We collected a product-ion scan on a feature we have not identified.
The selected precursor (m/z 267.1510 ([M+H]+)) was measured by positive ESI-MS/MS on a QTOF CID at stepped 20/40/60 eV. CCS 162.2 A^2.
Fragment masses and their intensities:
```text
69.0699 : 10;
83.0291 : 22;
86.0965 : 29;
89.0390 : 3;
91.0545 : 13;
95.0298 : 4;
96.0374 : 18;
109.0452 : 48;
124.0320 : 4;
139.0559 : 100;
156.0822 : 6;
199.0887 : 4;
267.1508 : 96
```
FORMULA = C14H19FN2O2
SMILES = COc1cc(F)cc(CNC(=O)NCCC2CC2)c1
